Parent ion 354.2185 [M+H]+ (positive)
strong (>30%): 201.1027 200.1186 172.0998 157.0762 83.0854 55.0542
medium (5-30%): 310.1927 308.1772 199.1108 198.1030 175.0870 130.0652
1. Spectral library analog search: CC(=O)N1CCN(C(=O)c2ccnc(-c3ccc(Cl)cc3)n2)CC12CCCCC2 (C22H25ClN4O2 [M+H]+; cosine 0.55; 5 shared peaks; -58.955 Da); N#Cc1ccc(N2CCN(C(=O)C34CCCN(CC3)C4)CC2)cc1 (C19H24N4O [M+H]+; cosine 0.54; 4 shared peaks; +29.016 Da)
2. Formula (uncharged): C21H27N3O2
3. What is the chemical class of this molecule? Quinolines and derivatives / Aminoquinolines and derivatives
4. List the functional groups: amide; benzene ring; pyridine; morpholine
5. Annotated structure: Cc1cc(N2CCOCC2)nc2ccc(NC(=O)C3CCCCC3)cc12
6. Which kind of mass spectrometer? Orbitrap ID-X
7. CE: 75% (normalized)
